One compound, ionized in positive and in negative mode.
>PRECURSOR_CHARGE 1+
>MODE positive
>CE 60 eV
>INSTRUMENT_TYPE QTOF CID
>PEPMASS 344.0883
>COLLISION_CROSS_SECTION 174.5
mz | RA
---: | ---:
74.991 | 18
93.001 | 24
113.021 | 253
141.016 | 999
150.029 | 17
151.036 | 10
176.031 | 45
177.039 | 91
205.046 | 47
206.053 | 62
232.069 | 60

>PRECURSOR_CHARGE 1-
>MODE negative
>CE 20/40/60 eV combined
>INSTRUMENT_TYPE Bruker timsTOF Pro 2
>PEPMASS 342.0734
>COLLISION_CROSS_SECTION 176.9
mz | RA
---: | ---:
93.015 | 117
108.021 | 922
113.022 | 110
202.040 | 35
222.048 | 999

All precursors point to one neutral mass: 343.0810 from 344.0883 as [M+H]+, 343.0807 from 342.0734 as [M-H]-.
Q: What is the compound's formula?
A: C14H15F2N3O3S
Q: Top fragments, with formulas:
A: from the [M-H]- precursor, 222.048 C10H6F2N3O-, 113.022 C6H3F2-, 108.021 C4H2N3O-, 93.015 C6H2F-
Q: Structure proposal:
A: O=S(=O)(CC)CCn1ccc(NC(=O)c2cc(F)ccc2F)n1
